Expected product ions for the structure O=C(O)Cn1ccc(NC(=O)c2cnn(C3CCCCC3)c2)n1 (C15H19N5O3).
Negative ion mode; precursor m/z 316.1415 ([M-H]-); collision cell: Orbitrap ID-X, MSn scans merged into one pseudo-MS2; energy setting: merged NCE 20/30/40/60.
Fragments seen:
> 30 %:
149.1084 [C9H13N2-] 67.0301 [C3H3N2-] 41.9983 [CNO-]
5–30 %:
316.1414 [C15H18N5O3-] 272.1517 [C14H18N5O-] 192.1142 [C10H14N3O-] 190.0735 [C8H8N5O-] 81.0333 [C3H3N3-] 65.0144 [C3HN2-]
≤ 5 %:
96.0568 [C4H6N3-] 65.9985 40.0191
